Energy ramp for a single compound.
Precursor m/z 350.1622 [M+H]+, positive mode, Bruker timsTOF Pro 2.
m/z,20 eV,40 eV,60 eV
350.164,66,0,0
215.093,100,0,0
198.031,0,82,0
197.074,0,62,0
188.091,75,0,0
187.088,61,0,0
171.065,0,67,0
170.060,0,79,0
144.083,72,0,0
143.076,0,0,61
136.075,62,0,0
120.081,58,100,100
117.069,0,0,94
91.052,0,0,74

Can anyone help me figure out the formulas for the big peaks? 215.093 C11H11N4O+; 144.083 C10H10N+; 91.052 C7H7+
Based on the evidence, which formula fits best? C19H19N5O2
Output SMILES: Cc1ccccc1C(=O)NC(C)c1ccc(-n2cc(C(N)=O)nn2)cc1
